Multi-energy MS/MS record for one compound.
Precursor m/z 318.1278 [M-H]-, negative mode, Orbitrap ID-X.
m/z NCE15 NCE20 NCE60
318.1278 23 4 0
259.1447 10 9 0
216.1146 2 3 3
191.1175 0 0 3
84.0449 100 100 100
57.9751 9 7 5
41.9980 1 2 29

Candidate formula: C16H21N3O2S
Structure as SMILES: CCN(CC)C(=O)c1cccc(NC(=S)NC(=O)C2CC2)c1
